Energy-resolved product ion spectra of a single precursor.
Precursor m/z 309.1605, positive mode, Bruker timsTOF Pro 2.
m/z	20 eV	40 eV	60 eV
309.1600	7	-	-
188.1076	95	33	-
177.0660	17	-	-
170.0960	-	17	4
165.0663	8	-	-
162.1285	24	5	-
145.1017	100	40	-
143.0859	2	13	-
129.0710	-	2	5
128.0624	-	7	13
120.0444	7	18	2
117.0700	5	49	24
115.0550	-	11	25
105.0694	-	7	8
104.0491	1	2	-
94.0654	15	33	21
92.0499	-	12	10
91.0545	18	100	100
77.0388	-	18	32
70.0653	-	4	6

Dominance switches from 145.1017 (C11H13+) to 91.0545 (C7H7+) across the collision energy range.
- Which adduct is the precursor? [M+H]+
- Formula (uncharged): C19H20N2O2
- Connectivity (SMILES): c1cccc(C2CCCCN2C(=O)C(=O)Nc2ccccc2)c1
